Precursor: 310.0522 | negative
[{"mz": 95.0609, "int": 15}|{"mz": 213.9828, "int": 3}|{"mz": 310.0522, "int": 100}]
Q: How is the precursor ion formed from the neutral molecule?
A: [M-H]-
Q: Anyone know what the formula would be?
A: C14H15Cl2N3O
Q: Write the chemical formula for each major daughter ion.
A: 95.0609 C5H7N2-
Q: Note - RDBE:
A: 8
Q: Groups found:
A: amide; benzene ring; pyrazole; aryl chloride
Q: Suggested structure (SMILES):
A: Cc1cc(C)n(CCC(=O)Nc2cc(Cl)cc(Cl)c2)n1
Q: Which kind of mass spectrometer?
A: Orbitrap ID-X
Q: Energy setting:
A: NCE 20%
